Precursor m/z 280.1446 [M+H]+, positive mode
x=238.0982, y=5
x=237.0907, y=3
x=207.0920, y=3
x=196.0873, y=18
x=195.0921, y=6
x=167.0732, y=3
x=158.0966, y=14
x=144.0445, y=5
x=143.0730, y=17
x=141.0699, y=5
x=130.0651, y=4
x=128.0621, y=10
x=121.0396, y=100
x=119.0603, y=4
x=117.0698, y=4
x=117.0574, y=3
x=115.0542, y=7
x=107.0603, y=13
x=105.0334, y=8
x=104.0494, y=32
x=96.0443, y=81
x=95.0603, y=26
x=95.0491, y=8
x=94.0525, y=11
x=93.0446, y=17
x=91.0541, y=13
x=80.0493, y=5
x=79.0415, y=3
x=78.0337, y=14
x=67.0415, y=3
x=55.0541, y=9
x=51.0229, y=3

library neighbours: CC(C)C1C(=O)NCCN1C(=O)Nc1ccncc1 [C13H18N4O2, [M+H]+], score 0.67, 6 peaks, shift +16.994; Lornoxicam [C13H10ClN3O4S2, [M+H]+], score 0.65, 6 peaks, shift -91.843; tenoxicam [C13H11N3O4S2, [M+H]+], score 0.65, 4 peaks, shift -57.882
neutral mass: 279.1372
candidate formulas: C9H19ClFN7 (-0.5 ppm), C17H17N3O (+0.6 ppm), C9H21N5O3S (+2.9 ppm), C14H18FN3O2 (-3.5 ppm); 6 CHNOPSFCl formulas within 5 ppm
formula: C17H17N3O
precursor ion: C17H18N3O+
smiles: CCCc1c(-c2ccccc2)[nH]n(-c2ccccn2)c1=O
instrument: Orbitrap ID-X
collision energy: NCE 60%
